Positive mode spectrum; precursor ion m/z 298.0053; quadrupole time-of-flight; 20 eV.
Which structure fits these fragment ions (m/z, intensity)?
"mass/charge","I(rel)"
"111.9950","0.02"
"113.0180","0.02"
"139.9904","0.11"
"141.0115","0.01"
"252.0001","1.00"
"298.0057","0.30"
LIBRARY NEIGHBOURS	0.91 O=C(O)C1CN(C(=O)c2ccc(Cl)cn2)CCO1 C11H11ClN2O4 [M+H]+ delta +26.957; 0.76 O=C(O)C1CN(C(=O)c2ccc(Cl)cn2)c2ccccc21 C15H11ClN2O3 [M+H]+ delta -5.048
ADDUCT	[M+H]+
NEUTRAL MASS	296.9975
CANDIDATE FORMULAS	C11H8ClN3O3S (+1.8 ppm), C9H7N5O3S2 (-3.4 ppm), C8H7Cl2F2N5O (-5.2 ppm); 58 CHNOPSFCl formulas within 10 ppm
FORMULA	C11H8ClN3O3S
FRAGMENTS	252.0001 C10H7ClN3OS+; 139.9904 C6H3ClNO+
NEUTRAL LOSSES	CH2O2 (formic acid (or H2O + CO)) to 252.0001
SMILES	O=C(O)Cc1csc(NC(=O)c2ccc(Cl)cn2)n1
